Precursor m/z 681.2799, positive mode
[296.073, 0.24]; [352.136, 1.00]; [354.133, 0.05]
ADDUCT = [2M+Na]+
NEUTRAL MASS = 329.1461
FORMULA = C16H24FNO3S
PRECURSOR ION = C32H48F2N2NaO6S2+
INSTRUMENT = Bruker timsTOF Pro 2
COLLISION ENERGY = 40 eV
CCS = 256.4
